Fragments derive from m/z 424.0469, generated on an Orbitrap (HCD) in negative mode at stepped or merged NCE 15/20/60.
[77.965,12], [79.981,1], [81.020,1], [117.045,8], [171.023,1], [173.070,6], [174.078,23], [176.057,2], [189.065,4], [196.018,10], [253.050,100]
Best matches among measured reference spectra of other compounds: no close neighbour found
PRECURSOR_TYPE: [M-H]-
What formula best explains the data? C15H13F2N7O2S2
Label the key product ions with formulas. 77.965 NO2S-
Compound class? Benzenesulfonamides
Assigned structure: S=C(Nc1c(F)cccc1F)n1nc(Nc2ccc(S(N)(=O)=O)cc2)nc1N
Identity: Cdk1/2 Inhibitor III
